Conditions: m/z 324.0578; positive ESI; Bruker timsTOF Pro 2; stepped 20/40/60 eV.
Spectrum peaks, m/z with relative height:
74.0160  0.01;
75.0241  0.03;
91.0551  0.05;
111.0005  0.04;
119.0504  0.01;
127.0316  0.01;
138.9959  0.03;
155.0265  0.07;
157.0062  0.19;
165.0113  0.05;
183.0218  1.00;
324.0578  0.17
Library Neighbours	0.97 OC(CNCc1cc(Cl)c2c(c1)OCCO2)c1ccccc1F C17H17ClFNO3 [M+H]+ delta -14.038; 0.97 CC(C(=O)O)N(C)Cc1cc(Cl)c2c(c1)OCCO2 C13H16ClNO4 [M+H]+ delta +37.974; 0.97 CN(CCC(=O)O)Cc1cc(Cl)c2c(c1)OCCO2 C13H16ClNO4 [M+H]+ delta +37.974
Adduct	[M+H]+
Candidate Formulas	C8H9F3N7O2P (-0.7 ppm), C14H14ClN3O2S (+3.1 ppm), C11H13Cl2F2N5 (-3.4 ppm), C15H6F5N3 (+7.2 ppm); 86 CHNOPSFCl formulas within 10 ppm
Formula	C14H14ClN3O2S
Diagnostic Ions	91.0551 = benzyl/tropylium
Rdbe	9
Groups	thioether, benzene ring, pyrimidine, aryl chloride
Smiles	Cc1cc(N)nc(SCc2cc(Cl)c3c(c2)OCCO3)n1
